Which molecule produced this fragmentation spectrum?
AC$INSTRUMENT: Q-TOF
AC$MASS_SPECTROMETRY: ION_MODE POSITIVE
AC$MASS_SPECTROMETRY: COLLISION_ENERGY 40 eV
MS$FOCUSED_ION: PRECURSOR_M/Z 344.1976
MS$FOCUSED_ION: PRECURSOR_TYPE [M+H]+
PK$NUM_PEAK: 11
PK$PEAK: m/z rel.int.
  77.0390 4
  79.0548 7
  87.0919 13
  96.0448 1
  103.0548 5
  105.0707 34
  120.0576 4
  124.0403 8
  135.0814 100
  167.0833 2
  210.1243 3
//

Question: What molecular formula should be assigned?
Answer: C19H25N3O3
Question: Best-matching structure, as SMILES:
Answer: COc1ccccc1C(C)N1CCN(C(=O)Cc2cc(C)on2)CC1
